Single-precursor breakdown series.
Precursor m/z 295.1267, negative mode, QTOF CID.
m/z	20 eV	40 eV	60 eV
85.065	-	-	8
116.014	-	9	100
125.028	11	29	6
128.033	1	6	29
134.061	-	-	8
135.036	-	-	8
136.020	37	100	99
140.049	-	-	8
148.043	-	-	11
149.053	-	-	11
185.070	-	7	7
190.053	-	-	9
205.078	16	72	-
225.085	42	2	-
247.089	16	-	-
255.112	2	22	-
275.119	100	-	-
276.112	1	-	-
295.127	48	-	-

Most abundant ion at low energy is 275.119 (C15H16FN2O2-); at high energy it is 116.014 (C7H2NO-).
Which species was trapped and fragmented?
[M-H]-
List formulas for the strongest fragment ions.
275.119 C15H16FN2O2-, 255.112 C15H15N2O2-, 247.089 C13H12FN2O2-, 225.085 C11H11F2N2O-, 205.078 C11H10FN2O-, 136.020 C7H3FNO-, 128.033 C6H4F2N-, 116.014 C7H2NO-
Top-ranked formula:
C15H18F2N2O2
Translate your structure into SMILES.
CC(C)C(=O)N1CCCC1C(=O)Nc1ccc(F)cc1F
